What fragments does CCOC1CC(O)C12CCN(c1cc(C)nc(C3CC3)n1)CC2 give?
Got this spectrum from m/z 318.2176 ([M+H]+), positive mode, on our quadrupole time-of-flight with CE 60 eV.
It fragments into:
mz: 133.076 134.083 135.092 162.103 216.150 228.149 246.160
Height: 26 17 21 42 100 16 55
Collision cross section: 182.8
